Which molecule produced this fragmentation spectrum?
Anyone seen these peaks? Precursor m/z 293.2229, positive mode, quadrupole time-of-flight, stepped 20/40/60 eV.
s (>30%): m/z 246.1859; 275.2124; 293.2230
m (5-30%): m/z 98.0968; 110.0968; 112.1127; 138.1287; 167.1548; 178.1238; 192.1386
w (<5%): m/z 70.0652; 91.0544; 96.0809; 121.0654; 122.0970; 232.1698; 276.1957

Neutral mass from [M+H]+: 293.2229 - 1.0073 = 292.2156 Da.
Accurate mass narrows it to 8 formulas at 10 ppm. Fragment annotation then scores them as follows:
C10H28N8S -0.5 ppm, 36%
C17H28N2O2 +1.9 ppm, 100%
C14H29FN2O3 -2.0 ppm, 54%
C10H25FN8O +7.1 ppm, 94%
Preferred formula C17H28N2O2 -- +1.9 ppm, RDBE 5, strongest fragment support.
Working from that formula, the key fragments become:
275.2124 C17H27N2O+, loss of water (H2O)
246.1859 C16H24NO+, loss of CH5NO
192.1386 C12H18NO+, loss of C5H11NO
178.1238 C11H16NO+, loss of C6H13NO
167.1548 C10H19N2+, loss of C7H10O2
112.1127 C7H14N+, loss of C10H15NO2
110.0968 C7H12N+, loss of C10H17NO2
Conclusion: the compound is Cc1ccccc1OCCCN1CCC(O)(CCN)CC1, formula C17H28N2O2.
